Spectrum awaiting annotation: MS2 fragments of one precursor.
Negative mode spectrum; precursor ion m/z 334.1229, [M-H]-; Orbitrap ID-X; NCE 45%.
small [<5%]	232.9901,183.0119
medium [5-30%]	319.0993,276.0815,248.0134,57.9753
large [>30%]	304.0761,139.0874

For [M-H]- the neutral molecule weighs 334.1229 + 1.0073 = 335.1302.
My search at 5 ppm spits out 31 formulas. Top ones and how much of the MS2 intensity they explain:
C16H21N3O3S -0.6 ppm, 100%
C14H15F2N7O -1.3 ppm, 86%
C9H21N9OS2 -2.6 ppm, 88%
We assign C16H21N3O3S, which fits the MS/MS peaks best (-0.6 ppm; RDBE = 8).
Consistent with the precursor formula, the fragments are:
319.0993 C15H17N3O3S-, loss of a methyl radical (CH3)
304.0761 C14H14N3O3S-, loss of C2H6
276.0815 C13H14N3O2S-, loss of C3H6O
248.0134 C10H6N3O3S-, loss of C6H14
Record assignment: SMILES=CCC(CC)C(=O)Nc1nnc(-c2ccc(OC)c(OC)c2)s1; formula=C16H21N3O3S
